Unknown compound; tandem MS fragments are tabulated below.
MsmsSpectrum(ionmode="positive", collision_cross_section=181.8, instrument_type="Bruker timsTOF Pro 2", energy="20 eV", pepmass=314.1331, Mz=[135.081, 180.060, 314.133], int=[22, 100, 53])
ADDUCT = [M+H]+
FORMULA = C17H19N3OS
SMILES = CCc1cc2c(NCc3cc(C)c(O)c(C)c3)ncnc2s1
